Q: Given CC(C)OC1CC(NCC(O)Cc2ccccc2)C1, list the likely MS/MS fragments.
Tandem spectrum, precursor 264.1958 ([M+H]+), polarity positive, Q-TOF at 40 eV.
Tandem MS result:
91.055:100[C7H7+] 117.071:34[C9H9+] 115.055:11[C9H7+] 105.071:3[C8H9+]
